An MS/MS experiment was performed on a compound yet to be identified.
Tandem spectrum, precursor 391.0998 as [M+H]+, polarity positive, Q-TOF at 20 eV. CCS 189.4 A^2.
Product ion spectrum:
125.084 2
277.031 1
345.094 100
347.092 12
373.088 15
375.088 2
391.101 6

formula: C15H22N2O6S2
smiles: CC1CC(C(=O)O)CN(S(=O)(=O)c2ccc(S(=O)(=O)N(C)C)cc2)C1
